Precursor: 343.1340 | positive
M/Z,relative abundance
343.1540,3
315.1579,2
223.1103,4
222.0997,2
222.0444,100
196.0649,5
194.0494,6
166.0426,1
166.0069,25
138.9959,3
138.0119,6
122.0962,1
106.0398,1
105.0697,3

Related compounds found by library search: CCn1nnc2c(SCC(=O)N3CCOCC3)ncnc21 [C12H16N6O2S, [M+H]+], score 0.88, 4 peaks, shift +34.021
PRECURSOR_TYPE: [M+H]+
Candidate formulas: C16H18N6OS (+1.3 ppm), C13H19FN6O2S (-2.0 ppm), C14H25Cl2FN2O2 (-2.9 ppm), C15H28ClFOS2 (+3.8 ppm); 36 CHNOPSFCl formulas within 5 ppm
Give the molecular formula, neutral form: C16H18N6OS
Best-matching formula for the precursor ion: C16H19N6OS+
Annotate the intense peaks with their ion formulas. 222.0444 C8H8N5OS+, 196.0649 C7H10N5S+, 194.0494 C7H8N5S+
The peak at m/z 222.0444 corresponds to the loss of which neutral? C8H11N
Deduced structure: C(Sc1ncnc2c1nnn2CC)C(=O)NCCc1ccccc1
Instrument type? Orbitrap ID-X
Energy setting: 30% (normalized)
